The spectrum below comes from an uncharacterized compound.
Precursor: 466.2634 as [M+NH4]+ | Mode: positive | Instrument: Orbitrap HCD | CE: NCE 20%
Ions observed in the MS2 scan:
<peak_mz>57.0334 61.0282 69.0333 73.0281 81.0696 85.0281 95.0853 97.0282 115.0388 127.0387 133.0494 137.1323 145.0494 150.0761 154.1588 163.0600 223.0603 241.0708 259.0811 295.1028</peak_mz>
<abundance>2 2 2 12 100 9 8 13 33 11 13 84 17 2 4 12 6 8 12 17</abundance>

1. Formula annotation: C21H36O10
2. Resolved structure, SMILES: O(CC1OC(OC(C)(C=C)CCC=C(C)C)C(O)C(O)C1O)C1OCC(O)C(O)C1O
3. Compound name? (R)-Linalyl beta-vicianoside
